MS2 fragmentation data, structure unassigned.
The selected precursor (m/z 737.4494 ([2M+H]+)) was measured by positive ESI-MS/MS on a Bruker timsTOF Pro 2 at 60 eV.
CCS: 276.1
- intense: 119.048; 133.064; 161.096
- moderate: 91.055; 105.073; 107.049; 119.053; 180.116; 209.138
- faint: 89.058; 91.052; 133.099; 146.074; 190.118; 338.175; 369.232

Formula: C21H28N4O2
Smiles: CN1C(=O)CC(CNCc2ccccc2OCC2CC2)C1c1cnn(C)c1
